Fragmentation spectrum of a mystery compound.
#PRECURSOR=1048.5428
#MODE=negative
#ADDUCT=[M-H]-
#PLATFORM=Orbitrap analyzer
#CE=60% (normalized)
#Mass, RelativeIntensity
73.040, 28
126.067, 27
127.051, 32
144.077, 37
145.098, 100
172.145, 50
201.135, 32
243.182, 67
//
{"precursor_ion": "C46H74N13O15-", "fragments": "243.182 C11H23N4O2-; 172.145 C8H18N3O-; 145.098 C6H13N2O2-", "formula": "C46H75N13O15", "smiles": "CC(=O)NCC(=O)NC(C)C(=O)NC(CCC(N)=O)C(=O)NC(Cc1ccccc1)C(=O)NC(CO)C(=O)NC(CCCCN)C(=O)NC(C(=O)NC(C)C(=O)NC(C)C(=O)NC(CCCCN)C(=O)O)C(C)O"}
